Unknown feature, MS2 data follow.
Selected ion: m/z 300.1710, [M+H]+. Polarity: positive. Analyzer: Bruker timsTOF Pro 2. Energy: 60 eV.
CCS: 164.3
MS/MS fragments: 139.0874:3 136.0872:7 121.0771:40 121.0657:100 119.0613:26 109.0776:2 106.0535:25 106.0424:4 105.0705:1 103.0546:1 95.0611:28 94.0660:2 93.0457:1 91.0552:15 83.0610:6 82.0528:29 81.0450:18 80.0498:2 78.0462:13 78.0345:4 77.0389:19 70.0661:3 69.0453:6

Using [M+H]+, the arithmetic 300.1710 - 1.0073 gives 299.1637 Da for M.
Within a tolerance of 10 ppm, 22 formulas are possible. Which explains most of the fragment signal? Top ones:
C17H21N3O2 +1.2 ppm, 85%
C14H22FN3O3 -2.7 ppm, 85%
C10H18FN9O +6.3 ppm, 85%
Parsimony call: C17H21N3O2 (+1.2 ppm, RDBE 9) beats C14H22FN3O3, which covers the fragments equally but needs more heteroatom kinds.
Which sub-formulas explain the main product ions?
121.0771 C7H9N2+, loss of C10H13NO2
121.0657 C8H9O+, loss of C9H13N3O; methoxybenzyl
119.0613 C7H7N2+, loss of C10H15NO2
106.0535 C6H6N2+, loss of C11H16NO2
95.0611 C5H7N2+, loss of C12H15NO2
91.0552 C7H7+, loss of C10H15N3O2; benzyl/tropylium
82.0528 C4H6N2+, loss of C13H16NO2
81.0450 C4H5N2+, loss of C13H17NO2
77.0389 C6H5+, loss of C11H17N3O2; phenyl
Which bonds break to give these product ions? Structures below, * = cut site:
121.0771 *C1CCc2nccn2C1
121.0657 *Cc1ccc(OC)cc1
119.0613 *C1CCc2nccn2C1
106.0535 *CCc1nccn1C*
Hit: N-{5H,6H,7H,8H-imidazo[1,2-a]pyridin-6-yl}-3-(4-methoxyphenyl)propanamide, C17H21N3O2, COc1ccc(CCC(=O)NC2CCc3nccn3C2)cc1
Stereo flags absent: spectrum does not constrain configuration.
